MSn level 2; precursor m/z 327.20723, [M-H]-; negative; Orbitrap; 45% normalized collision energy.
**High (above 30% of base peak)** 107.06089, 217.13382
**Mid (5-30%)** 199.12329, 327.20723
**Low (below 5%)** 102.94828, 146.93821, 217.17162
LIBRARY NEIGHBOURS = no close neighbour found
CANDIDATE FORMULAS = C10H26F2N8O2 (-0.5 ppm), C20H28N2O2 (-1.7 ppm), C12H30ClFN6O (-2.6 ppm); 10 CHNOPSFCl formulas within 5 ppm
FORMULA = C20H28N2O2
FRAGMENTS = 217.13382 C13H17N2O-, 199.12329 C13H15N2-, 107.06089 C6H7N2-
RDBE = 8
NAME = N-{2-[(cyclohexylcarbonyl)amino]phenyl}cyclohexanecarboxamide
SMILES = c1(NC(=O)C2CCCCC2)ccccc1NC(=O)C1CCCCC1
